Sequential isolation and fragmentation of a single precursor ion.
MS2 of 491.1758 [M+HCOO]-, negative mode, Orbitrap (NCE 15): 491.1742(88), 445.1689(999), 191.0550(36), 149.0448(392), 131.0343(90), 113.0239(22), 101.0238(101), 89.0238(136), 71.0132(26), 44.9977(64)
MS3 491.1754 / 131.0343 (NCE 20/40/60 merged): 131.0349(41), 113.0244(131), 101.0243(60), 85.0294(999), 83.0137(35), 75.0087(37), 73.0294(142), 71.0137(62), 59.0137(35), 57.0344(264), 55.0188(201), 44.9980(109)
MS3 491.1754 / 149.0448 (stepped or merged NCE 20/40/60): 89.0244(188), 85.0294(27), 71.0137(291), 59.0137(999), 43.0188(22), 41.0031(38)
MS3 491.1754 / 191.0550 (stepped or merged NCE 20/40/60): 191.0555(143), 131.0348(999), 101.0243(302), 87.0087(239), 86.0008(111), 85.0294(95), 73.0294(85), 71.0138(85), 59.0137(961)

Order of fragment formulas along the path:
C21H31O13-, minus C16H24O9 gives C5H7O4-
C21H31O13-, minus C16H22O8 gives C5H9O5-
C21H31O13-, minus C14H20O7 gives C7H11O6-
Elemental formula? C20H30O11. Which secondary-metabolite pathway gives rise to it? Shikimates and Phenylpropanoids / Phenylethanoids (C6-C2). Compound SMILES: COc1ccc(CCOC2OC(COC3OCC(O)C(O)C3O)C(O)C(O)C2O)cc1. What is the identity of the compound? 2-(4-methoxyphenyl)ethyl 6-O-a-L-arabinopyranosyl-b-D-glucopyranoside.
